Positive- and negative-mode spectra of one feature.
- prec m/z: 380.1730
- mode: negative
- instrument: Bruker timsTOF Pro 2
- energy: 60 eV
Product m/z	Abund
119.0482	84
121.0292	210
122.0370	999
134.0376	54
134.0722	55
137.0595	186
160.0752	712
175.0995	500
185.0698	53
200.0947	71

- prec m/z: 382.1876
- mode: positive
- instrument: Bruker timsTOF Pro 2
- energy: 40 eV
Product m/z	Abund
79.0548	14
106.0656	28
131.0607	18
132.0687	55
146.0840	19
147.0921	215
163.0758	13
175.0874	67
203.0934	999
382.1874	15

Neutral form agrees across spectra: 381.1803 from 380.1730 as [M-H]-; 381.1803 from 382.1876 as [M+H]+.
FORMULA: C20H23N5O3
FRAGMENTS: from the [M-H]- precursor, 175.0995 C9H11N4-; 160.0752 C10H10NO-; 137.0595 C8H9O2-; 122.0370 C5H4N3O-; 121.0292 C7H5O2-
SMILES: C1(NC(=O)c2cc(-c3c(C)nn(C)c3C)n[nH]2)COc2cc(OC)ccc2C1
NAME: N-(7-methoxy-3,4-dihydro-2H-1-benzopyran-3-yl)-1',3',5'-trimethyl-1H,1'H-[3,4'-bipyrazole]-5-carboxamide
